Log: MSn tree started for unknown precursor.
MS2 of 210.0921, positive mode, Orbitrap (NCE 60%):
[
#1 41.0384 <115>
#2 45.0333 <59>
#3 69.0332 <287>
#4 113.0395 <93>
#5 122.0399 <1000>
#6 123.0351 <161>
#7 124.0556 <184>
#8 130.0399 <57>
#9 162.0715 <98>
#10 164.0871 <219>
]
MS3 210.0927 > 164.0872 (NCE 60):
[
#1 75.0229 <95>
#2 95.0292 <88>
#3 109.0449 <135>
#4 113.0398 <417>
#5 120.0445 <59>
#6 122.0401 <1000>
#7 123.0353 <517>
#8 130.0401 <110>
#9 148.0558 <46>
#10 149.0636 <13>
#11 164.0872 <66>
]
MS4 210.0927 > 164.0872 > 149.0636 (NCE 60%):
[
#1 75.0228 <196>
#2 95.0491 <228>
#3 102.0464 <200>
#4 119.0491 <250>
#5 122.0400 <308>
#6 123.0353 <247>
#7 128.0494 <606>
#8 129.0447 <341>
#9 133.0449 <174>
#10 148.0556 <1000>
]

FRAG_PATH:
C11H13FNO2+ -(CH2O2)-> C10H11FN+ -(CH3)-> C9H8FN+
adduct	[M+H]+
formula	C11H12FNO2
smiles	O=C(O)C1CCN(c2ccccc2F)C1
name	1-(2-fluorophenyl)pyrrolidine-3-carboxylic acid
